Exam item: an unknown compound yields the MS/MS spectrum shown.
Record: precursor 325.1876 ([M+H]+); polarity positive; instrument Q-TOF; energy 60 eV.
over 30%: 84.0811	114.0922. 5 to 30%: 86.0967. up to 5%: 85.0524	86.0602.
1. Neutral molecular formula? C15H24N4O4
2. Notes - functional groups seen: amide, tertiary amine, morpholine
3. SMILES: CCc1noc(COC2CN(C(=O)C3COCCN3CC)C2)n1
